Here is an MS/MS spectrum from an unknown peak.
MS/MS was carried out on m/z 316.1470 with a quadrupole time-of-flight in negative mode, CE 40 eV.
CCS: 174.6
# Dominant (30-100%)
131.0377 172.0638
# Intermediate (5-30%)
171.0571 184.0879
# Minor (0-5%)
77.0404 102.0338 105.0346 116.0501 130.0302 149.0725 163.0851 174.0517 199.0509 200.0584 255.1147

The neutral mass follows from [M-H]- as 316.1470 + 1.0073 = 317.1543 Da.
Note: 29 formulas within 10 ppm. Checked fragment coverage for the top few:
C17H20FN3O2 +1.0 ppm, 99%
C12H21ClFN7 +3.7 ppm, 95%
C15H25FNO3P -4.2 ppm, 98%
C20H19N3O +4.6 ppm, 95%
Most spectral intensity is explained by C17H20FN3O2; it sits at +1.0 ppm with RDBE 9.
Identify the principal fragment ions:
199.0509 C11H7N2O2-, loss of C6H12FN
184.0879 C11H10N3-, loss of C6H9FO2
172.0638 C10H8N2O-, loss of C7H11FNO
Suggested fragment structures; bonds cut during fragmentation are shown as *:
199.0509 *C(=O)Nc1c(C)noc1-c1ccccc1
172.0638 *Nc1c(C)noc1-c1ccccc1
So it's Cc1noc(-c2ccccc2)c1NC(=O)N1CCCC(C)(F)C1, which fits C17H20FN3O2.
Can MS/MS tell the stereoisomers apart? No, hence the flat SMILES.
